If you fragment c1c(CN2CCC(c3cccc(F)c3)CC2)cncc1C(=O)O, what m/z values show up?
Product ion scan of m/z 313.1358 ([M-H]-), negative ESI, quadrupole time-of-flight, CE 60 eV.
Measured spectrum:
* 75.024=206 "C6H3-"
* 78.035=578 "C5H4N-"
* 91.043=484 "C6H5N-"
* 92.050=319 "C6H6N-"
* 95.030=408 "C6H4F-"
* 117.045=1000 "C7H5N2-"
* 119.061=198 "C7H7N2-"
* 135.059=231
